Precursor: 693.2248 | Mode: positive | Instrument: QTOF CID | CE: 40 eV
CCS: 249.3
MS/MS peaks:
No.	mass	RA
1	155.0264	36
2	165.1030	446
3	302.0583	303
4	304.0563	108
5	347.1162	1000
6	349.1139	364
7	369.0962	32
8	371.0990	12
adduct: [2M+H]+
neutral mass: 346.1084
formula: C18H19ClN2O3
fragments: 347.1162 C18H20ClN2O3+; 302.0583 C16H13ClNO3+; 165.1030 C9H13N2O+
smiles: CCNC(=O)c1cccc(NC(=O)Cc2cc(Cl)ccc2OC)c1
